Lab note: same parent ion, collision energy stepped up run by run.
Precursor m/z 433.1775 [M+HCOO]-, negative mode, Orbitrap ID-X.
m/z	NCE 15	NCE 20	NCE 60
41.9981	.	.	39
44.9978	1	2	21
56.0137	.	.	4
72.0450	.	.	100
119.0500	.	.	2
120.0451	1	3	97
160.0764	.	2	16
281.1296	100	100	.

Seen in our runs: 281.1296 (C17H17N2O2-) tops the low-energy scan, 72.0450 (C3H6NO-) tops the high-energy scan.
{"fragments": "281.1296 C17H17N2O2-, 160.0764 C10H10NO-, 120.0451 C7H6NO-, 72.0450 C3H6NO-, 41.9981 CNO-", "formula": "C24H24N2O3", "smiles": "CN(Cc1ccc(O)cc1)C(=O)CC(NC(=O)c1ccccc1)c1ccccc1"}
